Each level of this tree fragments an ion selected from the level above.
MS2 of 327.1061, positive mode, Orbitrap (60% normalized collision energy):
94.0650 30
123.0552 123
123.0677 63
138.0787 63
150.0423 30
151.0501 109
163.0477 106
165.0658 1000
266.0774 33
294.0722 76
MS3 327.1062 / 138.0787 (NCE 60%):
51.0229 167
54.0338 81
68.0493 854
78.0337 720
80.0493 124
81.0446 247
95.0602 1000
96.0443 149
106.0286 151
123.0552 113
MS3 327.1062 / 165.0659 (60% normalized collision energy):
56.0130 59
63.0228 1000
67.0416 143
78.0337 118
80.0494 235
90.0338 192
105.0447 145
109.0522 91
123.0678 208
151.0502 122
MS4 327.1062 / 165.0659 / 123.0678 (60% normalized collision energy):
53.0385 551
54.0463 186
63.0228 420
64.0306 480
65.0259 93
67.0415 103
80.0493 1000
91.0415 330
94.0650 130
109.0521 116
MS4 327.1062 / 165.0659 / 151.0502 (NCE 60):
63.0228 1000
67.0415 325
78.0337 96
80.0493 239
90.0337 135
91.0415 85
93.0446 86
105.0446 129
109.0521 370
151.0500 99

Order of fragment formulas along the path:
C14H14F3N4O2+, minus C7H4F3N2O gives C7H10N2O+
C14H14F3N4O2+, minus C6H5F3N2 gives C8H9N2O2+, minus CNO gives C7H9NO+
C14H14F3N4O2+, minus C6H5F3N2 gives C8H9N2O2+, minus CH2 gives C7H7N2O2+
- What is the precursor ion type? [M+H]+
- Anyone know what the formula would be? C14H13F3N4O2
- Best-matching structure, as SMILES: COc1cc(CNC(=O)c2cc(C(F)(F)F)nc(C)n2)ccn1
